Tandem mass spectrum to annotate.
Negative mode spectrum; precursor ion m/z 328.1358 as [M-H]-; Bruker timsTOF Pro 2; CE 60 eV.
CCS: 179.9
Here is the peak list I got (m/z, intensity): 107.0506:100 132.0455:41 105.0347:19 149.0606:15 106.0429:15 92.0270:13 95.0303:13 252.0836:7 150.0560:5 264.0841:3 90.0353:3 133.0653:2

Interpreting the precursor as [M-H]- gives M = 328.1358 + 1.0073, i.e. 329.1431 Da.
Formula: C19H20FNO3, +1.1 ppm, RDBE 10 (one of 45 candidates at 10 ppm).
Fragment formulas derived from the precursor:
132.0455 C8H6NO-, loss of C11H13FO2
107.0506 C7H7O-, loss of C12H12FNO2
106.0429 C7H6O-, loss of C12H13FNO2
105.0347 C7H5O-, loss of C12H14FNO2
92.0270 C6H4O-, loss of C13H15FNO2
Substructures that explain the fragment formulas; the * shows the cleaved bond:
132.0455 *NC(=O)c1ccc(C)cc1*
107.0506 *c1ccc(C)cc1O
106.0429 *c1ccc(C)cc1O
105.0347 *c1ccc(C)cc1O
The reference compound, Cc1ccc(C(=O)NC2(c3ccc(F)cc3)CCOCC2)c(O)c1, has the formula C19H20FNO3.
